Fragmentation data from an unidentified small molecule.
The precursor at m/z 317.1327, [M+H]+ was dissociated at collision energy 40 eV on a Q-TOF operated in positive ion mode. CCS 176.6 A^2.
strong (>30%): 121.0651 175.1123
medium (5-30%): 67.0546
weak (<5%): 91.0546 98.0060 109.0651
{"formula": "C17H20N2O2S", "smiles": "COc1cccc(C2(C(=O)NCc3nccs3)CCCC2)c1", "name": "1-(3-methoxyphenyl)-N-[(1,3-thiazol-2-yl)methyl]cyclopentane-1-carboxamide"}
